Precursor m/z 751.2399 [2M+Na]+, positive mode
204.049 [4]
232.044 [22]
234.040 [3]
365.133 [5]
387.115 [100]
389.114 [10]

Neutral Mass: 364.1245
Formula: C21H20N2O2S
Instrument: Bruker timsTOF Pro 2
Collision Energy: 40 eV
Ccs: 272.1
